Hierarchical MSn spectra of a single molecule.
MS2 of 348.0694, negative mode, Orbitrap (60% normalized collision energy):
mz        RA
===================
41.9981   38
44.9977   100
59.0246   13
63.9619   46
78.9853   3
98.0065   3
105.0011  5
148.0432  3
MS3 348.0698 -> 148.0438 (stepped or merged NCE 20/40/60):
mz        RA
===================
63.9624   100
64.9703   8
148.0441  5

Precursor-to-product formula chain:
C12H18N3O5S2- -(C7H8N2O3S)-> C5H10NO2S-
1. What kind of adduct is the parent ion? [M+HCOO]-
2. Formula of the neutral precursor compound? C11H17N3O3S2
3. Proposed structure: CC1CS(=O)(=O)CCN1C(=O)NCCc1nccs1
4. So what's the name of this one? 3-methyl-1,1-dioxo-N-[2-(1,3-thiazol-2-yl)ethyl]-1lambda6-thiomorpholine-4-carboxamide
